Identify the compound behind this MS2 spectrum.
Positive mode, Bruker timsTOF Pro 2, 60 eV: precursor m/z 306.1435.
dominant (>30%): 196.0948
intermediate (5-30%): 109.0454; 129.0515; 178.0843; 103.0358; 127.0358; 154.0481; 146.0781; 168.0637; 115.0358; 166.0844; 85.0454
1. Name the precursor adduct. [M+H]+
2. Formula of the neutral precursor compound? C13H18F3N3O2
3. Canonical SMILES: OC1(C(F)(F)F)CCCN(Cc2nc(C3CC3)no2)CC1
